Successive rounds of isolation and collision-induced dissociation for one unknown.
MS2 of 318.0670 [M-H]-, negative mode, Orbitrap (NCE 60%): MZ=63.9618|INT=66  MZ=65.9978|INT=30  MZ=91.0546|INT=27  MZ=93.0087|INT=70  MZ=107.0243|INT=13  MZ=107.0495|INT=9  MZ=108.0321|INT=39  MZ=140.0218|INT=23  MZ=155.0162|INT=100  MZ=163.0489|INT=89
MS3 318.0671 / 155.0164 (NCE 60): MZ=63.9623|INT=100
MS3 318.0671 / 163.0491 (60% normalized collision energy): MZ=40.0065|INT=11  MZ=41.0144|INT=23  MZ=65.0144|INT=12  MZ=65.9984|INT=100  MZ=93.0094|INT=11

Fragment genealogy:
C13H12N5O3S-, minus C6H5N5O gives C7H7O2S-
C13H12N5O3S-, minus C7H7O2S gives C6H5N5O-
Which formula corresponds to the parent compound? C13H13N5O3S
Proposed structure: O=c1cc(C)nc2nc(NS(=O)(=O)c3ccc(C)cc3)[nH]n12
